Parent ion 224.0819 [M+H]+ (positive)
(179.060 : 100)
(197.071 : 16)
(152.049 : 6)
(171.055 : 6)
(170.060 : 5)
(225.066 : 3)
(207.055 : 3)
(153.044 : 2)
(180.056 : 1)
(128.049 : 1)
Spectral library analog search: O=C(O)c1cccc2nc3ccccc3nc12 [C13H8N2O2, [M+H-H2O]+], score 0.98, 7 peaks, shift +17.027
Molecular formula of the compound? C13H9N3O
Best-matching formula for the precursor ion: C13H10N3O+
Write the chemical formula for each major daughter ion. 179.060 C12H7N2+
Compound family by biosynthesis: Alkaloids; Anthranilic acid alkaloids
Identify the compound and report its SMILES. NC(=O)c1cccc2nc3ccccc3nc12
Identity: phenazine-1-carboxamide
Natural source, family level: Pseudomonadaceae
Instrument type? Orbitrap ID-X
Energy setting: 60% (normalized)
